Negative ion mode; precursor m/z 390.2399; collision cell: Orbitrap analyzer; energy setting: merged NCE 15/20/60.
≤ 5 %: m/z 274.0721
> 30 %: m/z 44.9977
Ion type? [M+HCOO]-
What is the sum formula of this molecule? C20H31N3O2
Substructure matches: alcohol; tertiary amine; urea; benzene ring; piperidine
Molecular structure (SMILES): c1cccc(CCN2CCC(NC(=O)N3CCCC(C)(O)C3)CC2)c1
